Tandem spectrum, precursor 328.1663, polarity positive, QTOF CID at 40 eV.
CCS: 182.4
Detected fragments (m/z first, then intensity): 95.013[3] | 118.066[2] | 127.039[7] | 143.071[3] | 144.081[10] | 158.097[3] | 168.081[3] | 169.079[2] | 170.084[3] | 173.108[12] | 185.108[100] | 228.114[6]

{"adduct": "[M+H]+", "formula": "C18H21N3O3", "fragments": "228.114 C13H14N3O+; 185.108 C12H13N2+; 173.108 C11H13N2+; 170.084 C11H10N2+; 127.039 C6H7O3+", "name": "methyl 1-{[(3,5-dimethyl-1-phenyl-1H-pyrazol-4-yl)methyl]carbamoyl}cyclopropane-1-carboxylate", "smiles": "COC(=O)C1(C(=O)NCc2c(C)nn(-c3ccccc3)c2C)CC1"}
